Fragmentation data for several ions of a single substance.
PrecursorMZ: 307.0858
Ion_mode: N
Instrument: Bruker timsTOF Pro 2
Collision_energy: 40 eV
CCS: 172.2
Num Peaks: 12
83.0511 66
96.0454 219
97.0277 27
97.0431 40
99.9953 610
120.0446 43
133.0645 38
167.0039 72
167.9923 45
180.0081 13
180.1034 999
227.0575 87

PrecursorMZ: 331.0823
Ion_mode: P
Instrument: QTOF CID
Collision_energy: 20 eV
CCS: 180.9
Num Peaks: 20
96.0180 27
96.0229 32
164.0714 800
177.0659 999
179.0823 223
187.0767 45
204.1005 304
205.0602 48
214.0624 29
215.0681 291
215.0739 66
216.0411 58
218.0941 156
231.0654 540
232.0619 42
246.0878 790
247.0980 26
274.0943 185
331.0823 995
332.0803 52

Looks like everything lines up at 308.0931 from 307.0858 as [M-H]-; 308.0931 from 331.0823 as [M+Na]+ neutral.
{"formula": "C15H17ClN2O3", "fragments": "from the [M+Na]+ precursor, 231.0654 C11H13ClN2Na+; 215.0681 C11H12NaO3+; 204.1005 C10H15NNaO2+; 177.0659 C9H9N2O2+; 164.0714 C9H10NO2+", "smiles": "O=C(c1cc(Cl)c[nH]1)N(Cc1ccco1)CC1CCCO1", "name": "4-chloro-N-[(furan-2-yl)methyl]-N-[(oxolan-2-yl)methyl]-1H-pyrrole-2-carboxamide"}
